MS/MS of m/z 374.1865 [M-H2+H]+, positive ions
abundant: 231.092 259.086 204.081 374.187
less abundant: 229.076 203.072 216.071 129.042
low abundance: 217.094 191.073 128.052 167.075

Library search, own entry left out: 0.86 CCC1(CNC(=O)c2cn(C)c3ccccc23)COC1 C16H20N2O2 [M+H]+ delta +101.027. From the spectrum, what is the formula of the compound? C23H25N3O2. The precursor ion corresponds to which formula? C23H24N3O2+. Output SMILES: O=C(c1cccc(NCc2cnc3ccccc3c2)c1)N1CCC(CO)CC1. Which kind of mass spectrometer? Bruker timsTOF Pro 2. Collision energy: stepped 20/40/60 eV. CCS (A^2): 207.9.
